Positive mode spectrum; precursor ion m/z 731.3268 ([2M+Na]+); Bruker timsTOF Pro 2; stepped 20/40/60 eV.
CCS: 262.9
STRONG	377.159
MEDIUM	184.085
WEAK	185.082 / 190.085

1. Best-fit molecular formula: C19H22N4O3
2. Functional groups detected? methoxy, urea, benzene ring, pyridine, imidazole
3. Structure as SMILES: c1cccn2cc(CCNC(=O)NCc3ccc(OC)c(OC)c3)nc12
4. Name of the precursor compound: 1-[(3,4-dimethoxyphenyl)methyl]-3-(2-{imidazo[1,2-a]pyridin-2-yl}ethyl)urea
